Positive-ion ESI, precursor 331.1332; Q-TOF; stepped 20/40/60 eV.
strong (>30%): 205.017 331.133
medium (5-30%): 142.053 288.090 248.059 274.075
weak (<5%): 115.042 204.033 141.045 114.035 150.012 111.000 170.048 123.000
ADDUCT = [M+H]+
NEUTRAL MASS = 330.1247
PRECURSOR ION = C17H20ClN4O+
FRAGMENTS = 288.090 C15H15ClN3O+; 274.075 C14H13ClN3O+; 248.059 C12H11ClN3O+; 205.017 C10H6ClN2O+; 142.053 C9H6N2+
FORMULA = C17H19ClN4O
RDBE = 10
NAME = 1-[1-(3-chlorophenyl)-1H-pyrazole-3-carbonyl]-4-cyclopropylpiperazine
SMILES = O=C(c1ccn(-c2cccc(Cl)c2)n1)N1CCN(C2CC2)CC1
